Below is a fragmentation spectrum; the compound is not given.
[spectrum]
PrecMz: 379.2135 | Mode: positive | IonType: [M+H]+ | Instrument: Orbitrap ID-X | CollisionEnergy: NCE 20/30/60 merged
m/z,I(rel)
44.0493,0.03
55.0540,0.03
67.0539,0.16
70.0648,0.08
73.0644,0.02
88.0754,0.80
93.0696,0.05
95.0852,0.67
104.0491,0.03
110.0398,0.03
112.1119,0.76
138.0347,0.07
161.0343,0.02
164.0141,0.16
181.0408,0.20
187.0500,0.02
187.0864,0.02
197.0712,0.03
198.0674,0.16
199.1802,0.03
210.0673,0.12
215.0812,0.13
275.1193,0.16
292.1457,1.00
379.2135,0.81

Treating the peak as [M+H]+ leaves a neutral of 379.2135 - 1.0073 = 378.2062 Da.
26 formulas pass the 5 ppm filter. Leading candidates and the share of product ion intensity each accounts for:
C19H27FN4O3 -1.3 ppm, 99%
C20H31N2O3P -2.7 ppm, 94%
C12H27FN10OS -3.1 ppm, 92%
C21H31ClN2O2 -3.1 ppm, 89%
Second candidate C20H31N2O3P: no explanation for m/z 110.0398. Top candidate C19H27FN4O3: C6H5FN+.
The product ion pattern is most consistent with C19H27FN4O3 (mass error -1.3 ppm, RDBE 8).
With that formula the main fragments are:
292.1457 C15H19FN3O2+, loss of morpholine (C4H9NO)
275.1193 C15H16FN2O2+, loss of C4H12N2O
198.0674 C8H9FN3O2+, loss of C11H19NO
181.0408 C8H6FN2O2+, loss of C11H22N2O
164.0141 C8H3FNO2+, loss of C11H25N3O
112.1119 C7H14N+, loss of C12H14FN3O3
95.0852 C7H11+, loss of C12H17FN4O3
88.0754 C4H10NO+, loss of C15H18FN3O2
67.0539 C5H7+, loss of C14H21FN4O3
Annotated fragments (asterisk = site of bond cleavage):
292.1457 *C1(CNC(=O)Nc2cc(C(N)=O)ccc2F)CCCCC1
275.1193 *C(=O)c1ccc(F)c(NC(=O)NCC2(*)CCCCC2)c1
198.0674 *NC(=O)Nc1cc(C(N)=O)ccc1F
181.0408 *C(=O)Nc1cc(C(N)=O)ccc1F
All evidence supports C19H27FN4O3 with the connectivity NC(=O)c1ccc(F)c(NC(=O)NCC2(N3CCOCC3)CCCCC2)c1.
